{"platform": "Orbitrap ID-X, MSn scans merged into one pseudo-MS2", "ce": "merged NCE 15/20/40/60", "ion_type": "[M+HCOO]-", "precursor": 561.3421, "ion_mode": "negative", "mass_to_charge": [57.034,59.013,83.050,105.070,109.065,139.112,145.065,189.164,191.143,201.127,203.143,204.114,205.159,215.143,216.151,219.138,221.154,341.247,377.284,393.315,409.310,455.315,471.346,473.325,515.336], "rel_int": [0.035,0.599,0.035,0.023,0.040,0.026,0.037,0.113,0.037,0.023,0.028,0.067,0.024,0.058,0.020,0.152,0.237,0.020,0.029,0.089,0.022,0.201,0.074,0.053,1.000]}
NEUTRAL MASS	516.3451
FORMULA	C31H48O6
FRAGMENTS	515.336 C31H47O6-; 221.154 C14H21O2-; 59.013 C2H3O2-
DIAGNOSTIC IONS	59.013 = acetate or sugar cross-ring ion
CLASS	Lipids and lipid-like molecules > Steroids and steroid derivatives > Steroid esters
NP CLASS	Terpenoids > Triterpenoids
SMILES	CC12CCC(O)C(C)C1CCC1(C)C2C(O)CC2C(=C(CCC=C(C)C)C(=O)O)C(OC(C)=O)CC21C
NAME	fusidic acid
